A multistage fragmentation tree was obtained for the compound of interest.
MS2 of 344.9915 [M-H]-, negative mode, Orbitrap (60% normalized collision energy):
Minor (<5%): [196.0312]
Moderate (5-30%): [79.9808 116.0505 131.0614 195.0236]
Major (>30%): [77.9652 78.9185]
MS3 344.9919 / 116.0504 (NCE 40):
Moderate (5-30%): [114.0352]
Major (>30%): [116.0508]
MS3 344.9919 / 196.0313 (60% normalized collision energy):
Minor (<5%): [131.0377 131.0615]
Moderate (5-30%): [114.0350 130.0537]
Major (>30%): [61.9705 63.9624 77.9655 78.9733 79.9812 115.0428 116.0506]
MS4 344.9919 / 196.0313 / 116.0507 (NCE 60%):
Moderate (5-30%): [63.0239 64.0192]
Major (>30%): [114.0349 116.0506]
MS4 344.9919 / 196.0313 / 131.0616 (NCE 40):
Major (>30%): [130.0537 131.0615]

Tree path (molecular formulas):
C12H14BrN2O3S-, minus C4H6BrO gives C8H8N2O2S-
Question: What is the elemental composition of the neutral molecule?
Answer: C12H15BrN2O3S
Question: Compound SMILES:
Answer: CC(C)C(=O)N1CCc2cc(Br)c(S(N)(=O)=O)cc21
